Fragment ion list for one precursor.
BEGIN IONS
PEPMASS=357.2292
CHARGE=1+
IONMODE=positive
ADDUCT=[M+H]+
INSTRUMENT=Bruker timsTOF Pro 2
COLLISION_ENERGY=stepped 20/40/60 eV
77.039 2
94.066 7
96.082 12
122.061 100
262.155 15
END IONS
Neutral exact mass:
356.2212
Formula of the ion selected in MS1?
C20H29N4O2+
Write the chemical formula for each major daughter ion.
262.155 C14H20N3O2+, 122.061 C7H8NO+, 96.082 C6H10N+
Peak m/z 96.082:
C6H10N+
Going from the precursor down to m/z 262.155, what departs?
C6H9N
Molecular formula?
C20H28N4O2
What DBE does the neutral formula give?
9
What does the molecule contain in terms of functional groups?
amide
Elucidated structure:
Cc1ccn(C)c1C(=O)NC1CCC(NC(=O)c2c(C)ccn2C)CC1
Q: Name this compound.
N-[4-(1,3-dimethyl-1H-pyrrole-2-amido)cyclohexyl]-1,3-dimethyl-1H-pyrrole-2-carboxamide
